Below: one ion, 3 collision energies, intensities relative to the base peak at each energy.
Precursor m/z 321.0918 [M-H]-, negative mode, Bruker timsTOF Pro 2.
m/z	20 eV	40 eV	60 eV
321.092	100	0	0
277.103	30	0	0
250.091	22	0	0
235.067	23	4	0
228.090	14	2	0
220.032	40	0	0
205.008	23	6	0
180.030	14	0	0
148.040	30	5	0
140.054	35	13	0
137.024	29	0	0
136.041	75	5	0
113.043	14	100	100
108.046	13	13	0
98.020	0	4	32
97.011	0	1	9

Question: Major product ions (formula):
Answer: 277.103 C14H17N2O2S-, 220.032 C10H8N2O2S-, 205.008 C9H5N2O2S-, 180.030 C8H6NO4-, 148.040 C8H6NO2-, 140.054 C7H10NS-, 137.024 C7H5O3-, 136.041 C7H6NO2-
Question: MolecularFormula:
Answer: C15H18N2O4S
Question: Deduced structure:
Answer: Cc1oc(CNC(=O)c2scnc2C(C)(C)C)cc1C(=O)O
Question: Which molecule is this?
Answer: 5-{[(4-tert-butyl-1,3-thiazol-5-yl)formamido]methyl}-2-methylfuran-3-carboxylic acid
